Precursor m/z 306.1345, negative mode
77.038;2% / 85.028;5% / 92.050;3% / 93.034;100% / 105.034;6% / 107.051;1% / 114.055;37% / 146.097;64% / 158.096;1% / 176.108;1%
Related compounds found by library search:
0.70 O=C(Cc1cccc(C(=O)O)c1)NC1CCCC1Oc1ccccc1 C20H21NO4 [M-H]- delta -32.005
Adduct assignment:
[M-H]-
Monoisotopic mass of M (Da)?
307.1420
Which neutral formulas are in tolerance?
C16H21NO5 (-0.6 ppm), C9H21N7O3S (-2.9 ppm), C20H21NS (+7.5 ppm), C12H22F5NS (+8.0 ppm), C14H18FN5O2 (-8.7 ppm); 24 CHNOPSFCl formulas within 10 ppm
What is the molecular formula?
C16H21NO5
Label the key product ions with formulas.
146.097 C10H12N-; 114.055 C5H8NO2-; 105.034 C7H5O-; 93.034 C6H5O-; 85.028 C4H5O2-
The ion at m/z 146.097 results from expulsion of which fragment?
C6H8O5
Count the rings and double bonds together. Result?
7
What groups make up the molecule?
carboxylic acid; amide; alcohol; benzene ring
Canonical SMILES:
CC1(C(=O)O)CN(C(=O)C(Oc2ccccc2)C(C)(C)O)C1
Which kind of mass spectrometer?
Bruker timsTOF Pro 2
Energy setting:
40 eV
Collision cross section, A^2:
183.8
